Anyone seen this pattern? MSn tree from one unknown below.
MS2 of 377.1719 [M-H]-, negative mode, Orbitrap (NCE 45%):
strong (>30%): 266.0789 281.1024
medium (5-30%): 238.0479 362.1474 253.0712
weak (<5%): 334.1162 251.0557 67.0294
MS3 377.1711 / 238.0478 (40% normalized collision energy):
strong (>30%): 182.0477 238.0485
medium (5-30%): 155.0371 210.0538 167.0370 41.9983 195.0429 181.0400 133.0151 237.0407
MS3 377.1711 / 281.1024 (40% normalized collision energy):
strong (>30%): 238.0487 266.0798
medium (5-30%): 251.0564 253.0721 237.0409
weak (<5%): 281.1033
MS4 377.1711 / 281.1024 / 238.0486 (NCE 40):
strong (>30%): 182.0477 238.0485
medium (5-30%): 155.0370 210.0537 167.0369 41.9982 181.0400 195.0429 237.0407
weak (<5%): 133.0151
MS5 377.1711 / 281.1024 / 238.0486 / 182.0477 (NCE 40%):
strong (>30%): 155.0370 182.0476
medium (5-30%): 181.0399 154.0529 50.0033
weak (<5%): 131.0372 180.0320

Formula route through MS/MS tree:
C20H21N6O2-, minus C5H8N2 gives C15H13N4O2-, minus C3H7 gives C12H6N4O2-, minus CN2O gives C11H6N2O-
Formula	C20H22N6O2
Smiles	CCn1nccc1C(=O)Nc1cc(-c2cc3c(OC)cccc3n2CC)[nH]n1
